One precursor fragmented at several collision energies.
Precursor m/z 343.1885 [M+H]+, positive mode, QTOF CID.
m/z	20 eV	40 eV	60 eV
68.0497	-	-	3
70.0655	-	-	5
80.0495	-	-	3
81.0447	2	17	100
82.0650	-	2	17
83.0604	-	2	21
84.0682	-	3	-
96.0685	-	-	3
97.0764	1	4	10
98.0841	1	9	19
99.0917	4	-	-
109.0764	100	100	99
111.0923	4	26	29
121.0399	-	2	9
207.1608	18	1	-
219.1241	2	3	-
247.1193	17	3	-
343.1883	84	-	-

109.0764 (C6H9N2+) is most intense at low collision energy but is overtaken by 81.0447 (C4H5N2+) at high collision energy.
Q: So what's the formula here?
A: C17H22N6O2
Q: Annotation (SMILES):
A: CCn1ccnc1CN1CCN(Cc2nc(-c3ccco3)no2)CC1
